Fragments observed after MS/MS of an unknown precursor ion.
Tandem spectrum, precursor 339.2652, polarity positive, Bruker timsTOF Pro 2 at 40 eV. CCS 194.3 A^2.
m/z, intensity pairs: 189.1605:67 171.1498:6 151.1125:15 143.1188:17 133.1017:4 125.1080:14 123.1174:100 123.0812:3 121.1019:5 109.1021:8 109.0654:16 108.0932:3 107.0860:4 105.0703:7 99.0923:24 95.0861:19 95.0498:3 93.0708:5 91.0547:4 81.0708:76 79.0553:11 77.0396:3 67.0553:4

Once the [M+H]+ adduct is accounted for, M = 339.2652 - 1.0073 = 338.2579 Da.
Exam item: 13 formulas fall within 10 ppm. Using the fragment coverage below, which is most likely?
C19H34N2O3 +2.9 ppm, 76%
C17H31FN6 -4.4 ppm, 45%
C13H35N6O2P +5.9 ppm, 32%
C12H31FN8O2 +7.5 ppm, 27%
C24H34O -9.0 ppm, 45%
Checked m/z 189.1605 again - fits C9H21N2O2+ under C19H34N2O3, nothing fits under C24H34O.
We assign C19H34N2O3, which fits the MS/MS peaks best (+2.9 ppm; RDBE = 4).
My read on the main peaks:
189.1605 C9H21N2O2+, loss of C10H14O
123.1174 C9H15+, loss of C10H20N2O3
99.0923 C5H11N2+, loss of C14H24O3
95.0861 C7H11+, loss of C12H24N2O3
81.0708 C6H9+, loss of C13H26N2O3
Parts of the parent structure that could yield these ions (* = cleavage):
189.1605 *N1CCN(CC(O)COCC)CC1
123.1174 *C1C(C=C(C)C)C1(C)C
99.0923 *CN1CCN(*)CC1
ID: C1CN(CC(O)COCC)CCN1C(=O)C1C(C=C(C)C)C1(C)C  FORMULA: C19H34N2O3
